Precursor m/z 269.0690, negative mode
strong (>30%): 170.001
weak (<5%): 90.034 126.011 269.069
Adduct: [M-H]-
Formula: C12H15ClN2O3
Fragments: 170.001 C7H5ClNO2-
Smiles: CC(C)(C)NC(=O)Nc1cc(C(=O)O)ccc1Cl
Instrument: Orbitrap ID-X
Collision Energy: 20% (normalized)
